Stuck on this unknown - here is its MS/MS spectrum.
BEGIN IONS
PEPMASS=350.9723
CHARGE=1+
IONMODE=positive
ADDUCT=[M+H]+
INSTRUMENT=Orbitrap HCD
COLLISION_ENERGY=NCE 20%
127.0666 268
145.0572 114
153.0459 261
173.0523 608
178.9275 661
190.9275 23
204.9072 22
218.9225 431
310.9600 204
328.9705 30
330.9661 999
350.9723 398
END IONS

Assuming [M+H]+, what neutral mass results? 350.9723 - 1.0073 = 349.9650 Da.
The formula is C10H9BrF2N4OS (+0.5 ppm, RDBE 7).
Fragments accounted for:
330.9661 C10H9BrFN4OS+, loss of hydrogen fluoride (FH)
310.9600 C10H8BrN4OS+, loss of F2H2
218.9225 C5H4BrN2OS+, loss of C5H6F2N2
178.9275 C3H4BrN2S+, loss of C7H6F2N2O
173.0523 C7H7F2N2O+, loss of C3H3BrN2S
153.0459 C7H6FN2O+, loss of C3H4BrFN2S
127.0666 C6H8FN2+, loss of C4H2BrFN2OS
Hit: N-(5-bromo-1,3-thiazol-2-yl)-2-[3-(difluoromethyl)-5-methyl-1H-pyrazol-1-yl]acetamide, C10H9BrF2N4OS, Cc1cc(C(F)F)nn1CC(=O)Nc1ncc(Br)s1
